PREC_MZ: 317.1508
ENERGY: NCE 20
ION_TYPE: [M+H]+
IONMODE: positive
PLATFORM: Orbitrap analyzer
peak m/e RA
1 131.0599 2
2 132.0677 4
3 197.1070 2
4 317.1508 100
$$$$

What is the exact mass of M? 316.1436
Provide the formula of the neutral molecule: C18H16N6
Elemental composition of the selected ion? C18H17N6+
Which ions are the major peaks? 132.0677 C8H8N2+
Structural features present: nitrile; pyridine; piperidine; pyrimidine
Predicted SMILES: N#Cc1ccnc(N2CCC(c3ccc4cccnc4n3)CC2)n1
